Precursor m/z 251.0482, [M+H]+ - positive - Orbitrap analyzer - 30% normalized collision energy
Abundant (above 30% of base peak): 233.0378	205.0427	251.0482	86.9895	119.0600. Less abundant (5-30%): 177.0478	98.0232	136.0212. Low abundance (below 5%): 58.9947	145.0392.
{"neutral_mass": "250.0412", "candidate_formulas": "C11H10N2O3S (-1.2 ppm), C14H6F4 (+1.4 ppm), C9H4F2N6O (-2.2 ppm); 20 CHNOPSFCl formulas within 5 ppm", "formula": "C11H10N2O3S", "smiles": "C(=O)(O)CC1SC(Nc2ccccc2)=NC1=O", "name": "2-[4-oxo-2-(phenylimino)-1,3-thiazolidin-5-yl]acetic acid"}
